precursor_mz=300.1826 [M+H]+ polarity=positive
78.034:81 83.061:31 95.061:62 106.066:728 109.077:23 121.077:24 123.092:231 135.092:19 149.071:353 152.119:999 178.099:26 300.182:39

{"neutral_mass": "299.1746", "formula": "C16H21N5O", "fragments": "152.119 C8H14N3+, 149.071 C8H9N2O+, 123.092 C7H11N2+, 106.066 C7H8N+, 78.034 C5H4N+", "smiles": "CC(NC(=O)N1CCC(c2nccn2C)C1)c1ccccn1", "instrument": "Bruker timsTOF Pro 2", "collision_energy": "stepped 20/40/60 eV", "ccs": "170.8"}
